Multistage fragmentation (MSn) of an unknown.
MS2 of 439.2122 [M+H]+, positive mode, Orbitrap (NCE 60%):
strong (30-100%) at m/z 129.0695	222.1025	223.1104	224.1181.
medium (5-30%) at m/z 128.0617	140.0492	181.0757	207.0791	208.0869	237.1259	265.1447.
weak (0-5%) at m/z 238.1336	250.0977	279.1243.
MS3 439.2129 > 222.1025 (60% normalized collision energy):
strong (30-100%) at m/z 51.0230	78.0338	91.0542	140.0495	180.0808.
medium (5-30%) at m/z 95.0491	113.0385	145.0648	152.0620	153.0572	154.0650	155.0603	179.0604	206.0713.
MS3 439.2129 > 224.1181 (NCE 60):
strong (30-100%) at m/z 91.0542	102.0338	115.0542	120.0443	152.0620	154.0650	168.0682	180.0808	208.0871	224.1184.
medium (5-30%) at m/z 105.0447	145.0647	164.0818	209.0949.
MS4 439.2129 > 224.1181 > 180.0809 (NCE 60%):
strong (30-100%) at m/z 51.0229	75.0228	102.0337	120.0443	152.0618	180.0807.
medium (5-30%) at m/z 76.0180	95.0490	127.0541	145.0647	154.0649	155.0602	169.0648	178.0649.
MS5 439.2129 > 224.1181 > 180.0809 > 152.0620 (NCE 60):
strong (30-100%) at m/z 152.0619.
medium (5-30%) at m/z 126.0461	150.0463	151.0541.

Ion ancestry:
C27H27N4O2+ -(C13H15NO2)-> C14H12N3+
C27H27N4O2+ -(C13H13NO2)-> C14H14N3+ -(CH4N2)-> C13H10N+ -(CH2N)-> C12H8+
1. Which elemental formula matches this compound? C27H26N4O2
2. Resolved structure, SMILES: Cc1nn(C)c2nc(-c3ccccc3)cc(C(=O)N3CCOC4(CCc5ccccc54)C3)c12
